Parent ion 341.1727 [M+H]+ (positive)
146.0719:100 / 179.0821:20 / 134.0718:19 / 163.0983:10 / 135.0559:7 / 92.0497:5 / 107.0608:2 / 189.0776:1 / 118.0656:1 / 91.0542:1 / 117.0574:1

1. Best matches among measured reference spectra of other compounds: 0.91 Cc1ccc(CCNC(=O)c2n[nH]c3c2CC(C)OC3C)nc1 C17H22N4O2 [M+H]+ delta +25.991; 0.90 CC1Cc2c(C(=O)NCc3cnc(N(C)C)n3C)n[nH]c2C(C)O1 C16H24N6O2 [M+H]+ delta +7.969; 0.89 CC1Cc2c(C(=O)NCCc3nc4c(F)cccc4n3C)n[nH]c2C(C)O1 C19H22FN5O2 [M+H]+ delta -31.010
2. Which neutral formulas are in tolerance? C15H29ClO6 (+0.5 ppm), C17H20N6O2 (+1.9 ppm), C16H24N2O6 (+5.8 ppm); 50 CHNOPSFCl formulas within 10 ppm
3. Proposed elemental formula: C17H20N6O2
4. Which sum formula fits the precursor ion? C17H21N6O2+
5. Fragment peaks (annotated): 179.0821 C9H11N2O2+, 163.0983 C8H11N4+, 146.0719 C8H8N3+, 135.0559 C7H7N2O+, 134.0718 C7H8N3+, 92.0497 C6H6N+
6. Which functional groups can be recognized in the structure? amide, pyridine, pyrazole
7. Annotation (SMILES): Cc1ccc2nnc(CNC(=O)c3n[nH]c4c3CC(C)OC4C)n2c1
8. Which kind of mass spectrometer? Bruker timsTOF Pro 2
9. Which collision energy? 40 eV
10. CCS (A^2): 186.8
